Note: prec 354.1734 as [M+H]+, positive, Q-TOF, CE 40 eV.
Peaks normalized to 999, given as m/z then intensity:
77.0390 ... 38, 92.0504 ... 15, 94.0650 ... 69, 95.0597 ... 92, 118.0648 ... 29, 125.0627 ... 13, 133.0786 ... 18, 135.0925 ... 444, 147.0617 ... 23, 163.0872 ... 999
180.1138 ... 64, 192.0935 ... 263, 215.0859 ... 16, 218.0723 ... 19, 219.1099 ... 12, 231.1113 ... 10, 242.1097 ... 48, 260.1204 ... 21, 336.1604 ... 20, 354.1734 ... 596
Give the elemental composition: C19H20FN5O
Which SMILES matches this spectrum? Cc1n[nH]c(NC(=O)C2CCn3c(cnc3C)C2)c1-c1ccc(F)cc1
